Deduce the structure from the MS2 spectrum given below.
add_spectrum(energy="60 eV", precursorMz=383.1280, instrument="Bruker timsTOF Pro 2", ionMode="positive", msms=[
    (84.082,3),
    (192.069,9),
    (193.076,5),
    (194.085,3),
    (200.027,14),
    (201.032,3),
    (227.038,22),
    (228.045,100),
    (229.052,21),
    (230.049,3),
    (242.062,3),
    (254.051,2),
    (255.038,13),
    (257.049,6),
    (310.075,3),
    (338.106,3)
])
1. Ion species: [M+H]+
2. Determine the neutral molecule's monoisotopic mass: 382.1197
3. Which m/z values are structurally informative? 84.082 = tetrahydropyridinium (piperidine type)
4. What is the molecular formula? C20H19ClN4O2
5. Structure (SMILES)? NC(=O)C1CCCCN1C(=O)c1ccc2ncn(-c3ccc(Cl)cc3)c2c1
